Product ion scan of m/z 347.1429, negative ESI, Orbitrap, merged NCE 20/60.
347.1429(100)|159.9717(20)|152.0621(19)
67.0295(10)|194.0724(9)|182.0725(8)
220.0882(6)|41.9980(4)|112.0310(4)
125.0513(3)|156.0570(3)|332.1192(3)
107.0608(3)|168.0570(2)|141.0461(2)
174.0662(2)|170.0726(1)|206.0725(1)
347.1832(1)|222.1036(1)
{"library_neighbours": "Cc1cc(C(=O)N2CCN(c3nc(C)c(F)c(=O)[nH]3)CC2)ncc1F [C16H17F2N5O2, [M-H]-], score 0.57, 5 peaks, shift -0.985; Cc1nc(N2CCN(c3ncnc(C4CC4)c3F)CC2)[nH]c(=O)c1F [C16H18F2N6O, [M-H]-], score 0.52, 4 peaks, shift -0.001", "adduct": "[M-H]-", "formula": "C16H18F2N6O", "fragments": "112.0310 C4H3FN3-, 41.9980 CNO-", "diagnostic_ions": "41.9980 = cyanate", "groups": "pyrrolidine; pyrimidine; aryl fluoride", "smiles": "CCc1nc(N2CC3CN(c4ncc(F)cn4)CC3C2)[nH]c(=O)c1F"}
